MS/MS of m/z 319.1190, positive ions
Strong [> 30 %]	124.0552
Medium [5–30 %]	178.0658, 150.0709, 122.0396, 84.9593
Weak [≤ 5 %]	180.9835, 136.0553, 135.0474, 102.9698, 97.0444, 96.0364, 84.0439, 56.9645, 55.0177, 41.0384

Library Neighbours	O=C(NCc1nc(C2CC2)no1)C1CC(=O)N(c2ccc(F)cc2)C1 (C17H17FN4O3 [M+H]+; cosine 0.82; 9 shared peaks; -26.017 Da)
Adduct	[M+H]+
Formula	C15H15FN4O3
Precursor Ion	C15H16FN4O3+
Fragments	178.0658 C10H9FNO+; 124.0552 C7H7FN+; 122.0396 C7H5FN+
Smiles	c1(N2CC(C(=O)NCc3nc(C)no3)CC2=O)ccc(F)cc1
Instrument	Orbitrap ID-X
Collision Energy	60% (normalized)
